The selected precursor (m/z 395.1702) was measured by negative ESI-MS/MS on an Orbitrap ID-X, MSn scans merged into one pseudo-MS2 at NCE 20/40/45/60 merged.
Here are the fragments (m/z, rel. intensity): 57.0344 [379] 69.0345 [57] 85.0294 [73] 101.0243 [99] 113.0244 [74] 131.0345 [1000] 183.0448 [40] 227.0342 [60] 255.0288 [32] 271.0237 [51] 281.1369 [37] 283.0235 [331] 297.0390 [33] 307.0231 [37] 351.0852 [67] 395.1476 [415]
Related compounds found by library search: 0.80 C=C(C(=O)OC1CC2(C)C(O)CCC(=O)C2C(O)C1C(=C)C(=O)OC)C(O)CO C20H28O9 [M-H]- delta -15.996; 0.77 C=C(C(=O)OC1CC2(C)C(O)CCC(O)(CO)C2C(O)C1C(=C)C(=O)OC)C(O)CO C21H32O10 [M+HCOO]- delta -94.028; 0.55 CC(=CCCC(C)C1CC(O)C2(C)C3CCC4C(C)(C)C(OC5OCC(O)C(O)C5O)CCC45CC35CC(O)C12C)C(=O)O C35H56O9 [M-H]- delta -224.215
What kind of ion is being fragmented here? [M-H]-
Formula: C20H28O8
For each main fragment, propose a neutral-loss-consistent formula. 131.0345 C5H7O4-; 113.0244 C5H5O3-; 101.0243 C4H5O3-; 85.0294 C4H5O2-; 57.0344 C3H5O-
Neutral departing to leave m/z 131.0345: C15H20O4
Translate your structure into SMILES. C=CC1(C)CC(OC(=O)C(=C)C(O)CO)C(C(=C)C(=O)O)C(O)C1C(=C)CO
